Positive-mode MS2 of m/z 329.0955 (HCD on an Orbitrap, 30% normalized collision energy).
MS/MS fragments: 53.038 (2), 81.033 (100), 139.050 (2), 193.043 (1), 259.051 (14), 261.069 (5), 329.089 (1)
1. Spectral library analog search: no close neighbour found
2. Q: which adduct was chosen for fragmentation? [M+H]+
3. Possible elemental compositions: C17H16N2O3S (+0.2 ppm), C9H18ClFN6O2S (-0.7 ppm), C12H19F2O6P (-1.5 ppm), C11H19Cl2FN4O2 (+4.0 ppm), C15H21O4PS (-4.9 ppm); 40 CHNOPSFCl formulas within 5 ppm
4. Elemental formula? C17H16N2O3S
5. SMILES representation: COc1cccc2sc(N(Cc3ccco3)C(=O)C3CC3)nc12
